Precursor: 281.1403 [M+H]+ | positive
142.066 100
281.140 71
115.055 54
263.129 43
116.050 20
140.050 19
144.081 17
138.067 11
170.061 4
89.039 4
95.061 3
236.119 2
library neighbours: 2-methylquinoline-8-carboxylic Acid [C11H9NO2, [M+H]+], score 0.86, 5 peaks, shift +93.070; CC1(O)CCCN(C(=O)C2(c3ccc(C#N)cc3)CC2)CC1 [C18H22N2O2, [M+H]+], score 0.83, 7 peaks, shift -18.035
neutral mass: 280.1324
formula: C16H16N4O
precursor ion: C16H17N4O+
name: N-(1,5-dimethyl-1H-pyrazol-4-yl)-4-methylquinoline-2-carboxamide
smiles: Cc1cc(C(=O)Nc2cnn(C)c2C)nc2ccccc12
instrument: Bruker timsTOF Pro 2
collision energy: 20/40/60 eV combined
ccs: 171.9
